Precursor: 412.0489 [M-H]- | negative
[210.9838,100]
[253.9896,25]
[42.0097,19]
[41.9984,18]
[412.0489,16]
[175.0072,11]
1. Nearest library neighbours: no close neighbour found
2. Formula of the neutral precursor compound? C18H13Cl2N7O
3. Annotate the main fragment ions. 253.9896 C10H6Cl2N3O-; 210.9838 C9H5Cl2N2-; 175.0072 C9H4ClN2-; 41.9984 CNO-
4. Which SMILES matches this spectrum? O=C(NC(c1ccccc1)c1nn[nH]n1)c1ccn(-c2ccc(Cl)cc2Cl)n1
5. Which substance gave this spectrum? rel-1-(2,4-dichlorophenyl)-N-[(R)-phenyl(1H-1,2,3,4-tetrazol-5-yl)methyl]-1H-pyrazole-3-carboxamide
6. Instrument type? Orbitrap ID-X
7. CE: NCE 30
